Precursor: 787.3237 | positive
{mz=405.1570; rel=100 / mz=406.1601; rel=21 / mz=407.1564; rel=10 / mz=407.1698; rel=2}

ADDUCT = [2M+Na]+
FORMULA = C17H26N4O4S
INSTRUMENT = Bruker timsTOF Pro 2
COLLISION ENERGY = 40 eV
CCS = 257.7
